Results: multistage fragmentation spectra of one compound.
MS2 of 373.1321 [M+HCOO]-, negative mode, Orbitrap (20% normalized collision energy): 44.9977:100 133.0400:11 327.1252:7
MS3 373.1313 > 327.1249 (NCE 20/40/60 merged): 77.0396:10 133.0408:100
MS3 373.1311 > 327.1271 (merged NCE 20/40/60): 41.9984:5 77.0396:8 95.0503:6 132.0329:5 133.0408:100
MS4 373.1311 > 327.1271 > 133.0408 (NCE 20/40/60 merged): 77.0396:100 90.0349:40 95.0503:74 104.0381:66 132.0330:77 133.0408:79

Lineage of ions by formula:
C18H18FN4O4- -(CH2O2)-> C17H16FN4O2- -(C10H11FN2O)-> C7H5N2O-
{"formula": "C17H17FN4O2", "smiles": "c1c(-c2ccco2)cnn1CCNC(=O)NCc1ccc(F)cc1"}
